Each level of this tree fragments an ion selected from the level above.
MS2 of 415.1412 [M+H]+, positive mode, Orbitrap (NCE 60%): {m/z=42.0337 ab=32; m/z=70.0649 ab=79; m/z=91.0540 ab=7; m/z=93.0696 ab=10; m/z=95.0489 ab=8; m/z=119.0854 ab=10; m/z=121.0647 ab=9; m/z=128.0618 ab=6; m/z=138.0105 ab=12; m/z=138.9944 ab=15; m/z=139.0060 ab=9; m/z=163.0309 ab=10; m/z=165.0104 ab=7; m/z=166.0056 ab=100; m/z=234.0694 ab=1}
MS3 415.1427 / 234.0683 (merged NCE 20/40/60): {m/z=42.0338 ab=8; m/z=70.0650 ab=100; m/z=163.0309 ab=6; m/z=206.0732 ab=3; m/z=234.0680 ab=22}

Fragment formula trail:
C22H24ClN2O4+, minus C9H11NO3 gives C13H13ClNO+
formula: C22H23ClN2O4
smiles: CCN1C(=O)NC(c2ccc(Cl)cc2)C(C(=O)OCCOc2ccccc2)=C1C
